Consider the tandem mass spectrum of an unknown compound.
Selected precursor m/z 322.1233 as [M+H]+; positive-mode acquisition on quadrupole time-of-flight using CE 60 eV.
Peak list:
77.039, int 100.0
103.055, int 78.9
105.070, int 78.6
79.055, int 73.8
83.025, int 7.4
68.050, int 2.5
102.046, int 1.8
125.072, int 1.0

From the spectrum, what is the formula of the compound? C15H19N3O3S
Give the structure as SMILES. CCc1ccccc1S(=O)(=O)N1CCC(c2nc(C)no2)C1
